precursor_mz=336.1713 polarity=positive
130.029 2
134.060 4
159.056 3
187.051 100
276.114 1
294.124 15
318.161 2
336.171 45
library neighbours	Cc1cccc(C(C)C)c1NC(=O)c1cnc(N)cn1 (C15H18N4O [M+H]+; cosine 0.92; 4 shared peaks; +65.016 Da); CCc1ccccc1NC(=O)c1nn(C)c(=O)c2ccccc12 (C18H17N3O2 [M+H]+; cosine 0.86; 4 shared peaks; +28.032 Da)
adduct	[M+H]+
candidate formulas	C15H24F3N3S (-0.8 ppm), C8H24F2N7O3P (-1.8 ppm), C20H21N3O2 (+1.9 ppm), C17H25N3O2S (-8.1 ppm); 36 CHNOPSFCl formulas within 10 ppm
formula	C20H21N3O2
precursor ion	C20H22N3O2+
fragments	294.124 C17H16N3O2+, 187.051 C10H7N2O2+, 159.056 C9H7N2O+, 134.060 C8H8NO+
neutral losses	C3H6 (propene) to 294.124
rdbe	12
smiles	c1ccc(C)c(N(C(=O)c2nn(C)c(=O)c3ccccc23)C(C)C)c1
instrument	Bruker timsTOF Pro 2
collision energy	20 eV
ccs	177.9
